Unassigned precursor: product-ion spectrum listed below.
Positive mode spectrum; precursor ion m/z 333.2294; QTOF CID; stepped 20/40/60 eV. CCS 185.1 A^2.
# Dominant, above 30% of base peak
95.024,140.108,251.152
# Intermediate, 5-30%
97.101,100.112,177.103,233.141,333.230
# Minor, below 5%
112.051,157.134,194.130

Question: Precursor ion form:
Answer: [M+H]+
Question: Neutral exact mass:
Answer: 332.2212
Question: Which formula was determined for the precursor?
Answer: C18H29N4O2+
Question: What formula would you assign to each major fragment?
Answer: 251.152 C12H19N4O2+, 140.108 C8H14NO+, 95.024 C4H3N2O+
Question: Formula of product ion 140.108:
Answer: C8H14NO+
Question: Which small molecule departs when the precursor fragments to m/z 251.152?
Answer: C6H10
Question: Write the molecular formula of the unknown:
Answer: C18H28N4O2
Question: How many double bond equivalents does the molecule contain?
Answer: 7
Question: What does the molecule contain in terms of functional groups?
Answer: amide; lactam; pyrazole
Question: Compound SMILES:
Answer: CCC1(CC)CNC(=O)C1NC(=O)c1ccn(C2CCCCC2)n1
